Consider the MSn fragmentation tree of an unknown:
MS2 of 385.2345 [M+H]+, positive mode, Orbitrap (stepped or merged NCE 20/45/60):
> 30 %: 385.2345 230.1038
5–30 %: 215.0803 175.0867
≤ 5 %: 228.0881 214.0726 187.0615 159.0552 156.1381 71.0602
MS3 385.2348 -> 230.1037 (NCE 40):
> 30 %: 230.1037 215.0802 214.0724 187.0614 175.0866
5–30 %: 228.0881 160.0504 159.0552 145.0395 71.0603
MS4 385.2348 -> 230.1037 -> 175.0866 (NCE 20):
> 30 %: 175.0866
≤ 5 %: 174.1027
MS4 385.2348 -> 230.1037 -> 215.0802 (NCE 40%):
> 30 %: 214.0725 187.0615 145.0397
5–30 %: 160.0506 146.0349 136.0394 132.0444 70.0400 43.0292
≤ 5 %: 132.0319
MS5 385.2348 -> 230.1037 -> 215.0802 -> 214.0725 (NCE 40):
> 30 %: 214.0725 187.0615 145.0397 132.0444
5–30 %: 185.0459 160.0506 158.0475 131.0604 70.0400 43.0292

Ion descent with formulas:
C20H29N6O2+ -(C9H17NO)-> C11H12N5O+ -(CHN3)-> C10H11N2O+
C20H29N6O2+ -(C9H17NO)-> C11H12N5O+ -(CH3)-> C10H9N5O+ -(H)-> C10H8N5O+
Formula	C20H28N6O2
Smiles	CN(C)c1ncn(-c2cccc(NC(=O)N3CCC(C4CCOCC4)C3)c2)n1
